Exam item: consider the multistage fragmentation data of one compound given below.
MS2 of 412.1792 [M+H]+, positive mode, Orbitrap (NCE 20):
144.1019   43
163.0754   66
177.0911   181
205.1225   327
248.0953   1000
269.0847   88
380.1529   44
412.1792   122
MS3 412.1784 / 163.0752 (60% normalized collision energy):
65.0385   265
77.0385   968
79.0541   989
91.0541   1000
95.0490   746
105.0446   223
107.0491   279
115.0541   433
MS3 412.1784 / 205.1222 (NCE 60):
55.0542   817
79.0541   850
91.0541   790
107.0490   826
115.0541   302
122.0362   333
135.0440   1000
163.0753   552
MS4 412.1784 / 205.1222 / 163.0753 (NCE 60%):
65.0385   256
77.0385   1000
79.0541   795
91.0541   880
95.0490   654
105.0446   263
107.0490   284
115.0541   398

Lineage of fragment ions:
C20H30NO6S+, minus C10H19NO4S gives C10H11O2+
C20H30NO6S+, minus C7H13NO4S gives C13H17O2+, minus C3H6 gives C10H11O2+
Formula: C20H29NO6S
In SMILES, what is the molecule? COC(=O)C1CCN(S(=O)(=O)CCCOc2cccc3c2OC(C)(C)C3)CC1
